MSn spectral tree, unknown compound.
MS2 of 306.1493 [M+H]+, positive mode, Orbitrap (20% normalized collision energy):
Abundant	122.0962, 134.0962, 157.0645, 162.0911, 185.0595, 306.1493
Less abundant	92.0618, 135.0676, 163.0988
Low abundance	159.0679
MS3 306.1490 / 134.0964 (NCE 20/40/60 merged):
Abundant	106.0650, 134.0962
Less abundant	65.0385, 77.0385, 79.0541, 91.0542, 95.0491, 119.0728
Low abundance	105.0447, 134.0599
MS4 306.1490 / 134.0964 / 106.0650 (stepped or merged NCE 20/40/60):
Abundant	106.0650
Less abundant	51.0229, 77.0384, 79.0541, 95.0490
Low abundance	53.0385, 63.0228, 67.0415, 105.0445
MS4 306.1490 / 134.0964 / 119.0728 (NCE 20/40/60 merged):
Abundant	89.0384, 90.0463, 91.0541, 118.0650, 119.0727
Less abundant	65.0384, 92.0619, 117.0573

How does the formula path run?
C20H20NO2+, minus C11H8O2 gives C9H12N+, minus C2H4 gives C7H8N+
C20H20NO2+, minus C11H8O2 gives C9H12N+, minus CH3 gives C8H9N+
{"formula": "C20H19NO2", "smiles": "CCN(C(=O)COc1ccc2ccccc2c1)c1ccccc1", "name": "N-ethyl-2-(2-naphthyloxy)-N-phenylacetamide"}
